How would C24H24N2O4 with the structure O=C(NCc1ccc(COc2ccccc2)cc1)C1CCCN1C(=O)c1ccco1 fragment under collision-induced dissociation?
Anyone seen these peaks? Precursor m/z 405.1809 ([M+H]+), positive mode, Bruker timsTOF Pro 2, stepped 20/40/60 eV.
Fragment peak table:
m/z (Th)  height    Annotation
95.0129   91        C5H3O2+
104.0623  8         C8H8+
164.0713  100       C9H10NO2+
192.0663  39        C10H10NO3+
197.0966  5         C14H13O+
311.1396  3         C18H19N2O3+
CCS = 203.8
